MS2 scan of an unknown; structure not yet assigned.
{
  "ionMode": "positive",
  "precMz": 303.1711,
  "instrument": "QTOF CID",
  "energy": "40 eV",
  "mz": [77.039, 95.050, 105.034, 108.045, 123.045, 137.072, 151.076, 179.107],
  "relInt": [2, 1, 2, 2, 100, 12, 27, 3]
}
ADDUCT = [M+H]+
FORMULA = C17H22N2O3
SMILES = CCOc1ccc(CNc2cc(CO)ccn2)cc1OCC
